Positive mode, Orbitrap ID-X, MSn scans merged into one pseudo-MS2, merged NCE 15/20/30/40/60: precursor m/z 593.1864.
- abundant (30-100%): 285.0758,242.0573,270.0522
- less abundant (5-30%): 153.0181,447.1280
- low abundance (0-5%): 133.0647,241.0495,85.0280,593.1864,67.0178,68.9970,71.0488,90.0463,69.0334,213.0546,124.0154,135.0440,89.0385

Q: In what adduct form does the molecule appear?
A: [M+H]+
Q: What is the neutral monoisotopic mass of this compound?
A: 592.1792
Q: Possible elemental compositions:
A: C28H32O14 (-0.1 ppm), C25H30ClF5N6OS (-3.3 ppm), C26H31F3O12 (+4.0 ppm), C31H25ClF4N6 (+4.4 ppm); 415 CHNOPSFCl formulas within 5 ppm
Q: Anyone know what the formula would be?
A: C28H32O14
Q: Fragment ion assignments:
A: 285.0758 C16H13O5+; 270.0522 C15H10O5+; 242.0573 C14H10O4+
Q: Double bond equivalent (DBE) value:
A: 13
Q: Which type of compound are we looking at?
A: Phenylpropanoids and polyketides / Flavonoids
Q: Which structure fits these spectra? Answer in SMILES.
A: COc1ccc(-c2cc(=O)c3c(O)cc(OC4OC(COC5OC(C)C(O)C(O)C5O)C(O)C(O)C4O)cc3o2)cc1
Q: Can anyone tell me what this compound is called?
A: Linarin
Q: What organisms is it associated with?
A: Buddleja officinalis, Cirsium japonicum, Chrysanthemum x morifolium and others
